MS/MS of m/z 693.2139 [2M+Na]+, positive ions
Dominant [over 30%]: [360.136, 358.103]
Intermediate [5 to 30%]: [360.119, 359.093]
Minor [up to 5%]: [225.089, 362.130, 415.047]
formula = C16H21N3OS2
fragments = 358.103 C16H21N3NaOS2+
instrument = Bruker timsTOF Pro 2
collision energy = 60 eV
ccs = 249.7
